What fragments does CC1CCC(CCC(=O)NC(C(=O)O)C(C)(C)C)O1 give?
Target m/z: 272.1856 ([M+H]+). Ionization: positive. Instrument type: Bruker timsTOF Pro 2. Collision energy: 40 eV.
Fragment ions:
peak 67.054 14 = C5H7+
peak 69.070 3 = C5H9+
peak 77.039 5 = C6H5+
peak 79.054 28 = C6H7+
peak 81.070 100 = C6H9+
peak 85.029 8 = C4H5O2+
peak 86.096 55 = C5H12N+
peak 91.055 2 = C7H7+
peak 93.070 8 = C7H9+
peak 95.086 76 = C7H11+
peak 97.065 2 = C6H9O+
peak 99.081 7 = C6H11O+
peak 105.070 4 = C8H9+
peak 123.081 18 = C8H11O+
peak 132.103 3 = C6H14NO2+
peak 141.092 2 = C8H13O2+
Ion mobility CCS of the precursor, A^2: 166.2
